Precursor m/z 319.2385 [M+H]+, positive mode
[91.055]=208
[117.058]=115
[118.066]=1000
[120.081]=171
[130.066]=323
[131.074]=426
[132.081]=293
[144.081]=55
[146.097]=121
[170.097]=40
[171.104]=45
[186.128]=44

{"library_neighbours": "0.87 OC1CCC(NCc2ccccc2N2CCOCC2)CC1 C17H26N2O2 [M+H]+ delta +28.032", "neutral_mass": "318.2307", "formula": "C19H30N2O2", "fragments": "132.081 C9H10N+, 131.074 C9H9N+, 130.066 C9H8N+, 118.066 C8H8N+, 91.055 C7H7+", "diagnostic_ions": "91.055 = benzyl/tropylium", "smiles": "O1C(C)CN(c2ccccc2CNC2CCCC2CO)CC1C", "name": "[2-({[2-(2,6-dimethylmorpholin-4-yl)phenyl]methyl}amino)cyclopentyl]methanol", "instrument": "Bruker timsTOF Pro 2", "collision_energy": "60 eV", "ccs": "178.2"}
